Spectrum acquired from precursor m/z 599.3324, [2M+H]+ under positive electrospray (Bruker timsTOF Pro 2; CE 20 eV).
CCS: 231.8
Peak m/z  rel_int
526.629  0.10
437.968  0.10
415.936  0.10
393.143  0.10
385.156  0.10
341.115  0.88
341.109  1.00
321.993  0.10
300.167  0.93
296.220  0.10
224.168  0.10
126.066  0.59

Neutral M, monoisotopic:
299.1634
Determine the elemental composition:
C17H21N3O2
What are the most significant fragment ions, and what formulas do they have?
126.066 C5H8N3O+
Key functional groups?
amide, methoxy, benzene ring, imidazole
Elucidated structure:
COc1ccc(C2(NC(=O)c3cn(C)cn3)CCCC2)cc1
